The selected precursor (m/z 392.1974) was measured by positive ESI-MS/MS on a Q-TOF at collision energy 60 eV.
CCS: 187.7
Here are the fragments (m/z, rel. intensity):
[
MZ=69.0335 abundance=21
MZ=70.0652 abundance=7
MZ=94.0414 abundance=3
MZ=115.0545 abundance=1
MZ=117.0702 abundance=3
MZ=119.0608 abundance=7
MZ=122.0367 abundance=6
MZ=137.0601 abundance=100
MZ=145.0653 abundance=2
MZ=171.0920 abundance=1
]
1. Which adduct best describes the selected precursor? [M+H]+
2. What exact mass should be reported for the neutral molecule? 391.1896
3. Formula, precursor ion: C23H26N3O3+
4. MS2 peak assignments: 137.0601 C8H9O2+, 119.0608 C7H7N2+, 117.0702 C9H9+, 70.0652 C4H8N+, 69.0335 C4H5O+
5. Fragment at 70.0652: C4H8N+
6. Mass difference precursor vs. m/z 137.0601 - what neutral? C15H17N3O
7. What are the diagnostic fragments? 70.0652 = pyrrolinium (proline/pyrrolidine immonium)
8. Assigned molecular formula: C23H25N3O3
9. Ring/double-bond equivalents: 13
10. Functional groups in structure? ester; methoxy; tertiary amine; benzene ring; pyrrolidine; imidazole
11. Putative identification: 4-{[2-(1H-1,3-benzodiazol-2-yl)pyrrolidin-1-yl]methyl}-2-methoxyphenyl cyclopropanecarboxylate
12. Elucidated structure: COc1cc(CN2CCCC2c2nc3ccccc3[nH]2)ccc1OC(=O)C1CC1
